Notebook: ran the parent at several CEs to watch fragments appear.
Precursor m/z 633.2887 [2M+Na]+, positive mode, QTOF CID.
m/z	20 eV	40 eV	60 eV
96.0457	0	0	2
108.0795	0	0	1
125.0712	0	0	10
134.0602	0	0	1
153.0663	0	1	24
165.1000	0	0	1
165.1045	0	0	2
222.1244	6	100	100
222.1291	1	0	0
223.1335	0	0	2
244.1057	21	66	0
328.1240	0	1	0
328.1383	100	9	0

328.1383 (C14H19N5NaO3+) rules the low-energy spectrum, and 222.1244 (C11H16N3O2+) rules the high-energy one.
What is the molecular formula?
C14H19N5O3
Enter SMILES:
Cc1nc(C2CCCN2Cc2cc(=O)n(C)c(=O)n2C)no1
